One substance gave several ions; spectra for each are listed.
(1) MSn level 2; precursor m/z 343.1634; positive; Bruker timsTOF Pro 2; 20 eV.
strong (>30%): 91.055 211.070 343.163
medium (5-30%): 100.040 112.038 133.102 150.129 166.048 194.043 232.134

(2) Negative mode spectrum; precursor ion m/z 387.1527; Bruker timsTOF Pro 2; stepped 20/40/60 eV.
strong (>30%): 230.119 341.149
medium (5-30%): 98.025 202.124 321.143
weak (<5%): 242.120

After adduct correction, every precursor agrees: 342.1561 from 343.1634 as [M+H]+, 342.1545 from 387.1527 as [M+HCOO]-.
1. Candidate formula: C17H21F3N2O2
2. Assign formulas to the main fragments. from the [M+HCOO]- precursor, 341.149 C17H20F3N2O2-, 230.119 C14H16NO2-, 202.124 C13H16NO-, 98.025 C4H4NO2-
3. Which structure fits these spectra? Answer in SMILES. CC(CCc1ccccc1)NC(=O)C1CC(=O)N(CC(F)(F)F)C1
